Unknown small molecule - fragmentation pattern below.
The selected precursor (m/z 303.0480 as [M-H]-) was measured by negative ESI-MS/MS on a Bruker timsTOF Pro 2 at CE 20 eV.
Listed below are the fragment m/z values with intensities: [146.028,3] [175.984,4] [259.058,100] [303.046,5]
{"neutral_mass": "304.0551", "precursor_ion": "C11H15N2O4S2-", "fragments": "259.058 C10H15N2O2S2-, 175.984 C5H6NO2S2-", "neutral_losses": "CO2 (carbon dioxide) to 259.058", "formula": "C11H16N2O4S2", "rdbe": "5", "groups": "carboxylic acid; sulfonamide; pyrrolidine; thiazole", "smiles": "CCc1ncc(S(=O)(=O)N2CC(C)C(C(=O)O)C2)s1"}
